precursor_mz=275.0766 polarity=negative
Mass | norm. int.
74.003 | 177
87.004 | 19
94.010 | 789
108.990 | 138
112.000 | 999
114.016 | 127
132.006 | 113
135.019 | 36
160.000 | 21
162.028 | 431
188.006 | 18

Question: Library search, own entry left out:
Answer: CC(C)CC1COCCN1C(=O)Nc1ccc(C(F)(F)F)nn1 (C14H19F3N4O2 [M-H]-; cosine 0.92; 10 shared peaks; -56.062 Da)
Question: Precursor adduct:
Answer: [M-H]-
Question: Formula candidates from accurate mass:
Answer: C10H11F3N4O2 (+1.7 ppm), C10H19F3OS2 (+3.4 ppm), C13H10F2N4O (+5.8 ppm), C11H20Cl2F2O (-7.4 ppm); 31 CHNOPSFCl formulas within 10 ppm
Question: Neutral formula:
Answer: C10H11F3N4O2
Question: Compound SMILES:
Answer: O=C(Nc1ccc(C(F)(F)F)nn1)N1CCOCC1
Question: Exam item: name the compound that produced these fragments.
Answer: N-[6-(trifluoromethyl)pyridazin-3-yl]morpholine-4-carboxamide
Question: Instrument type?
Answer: Bruker timsTOF Pro 2
Question: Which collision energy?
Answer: 60 eV
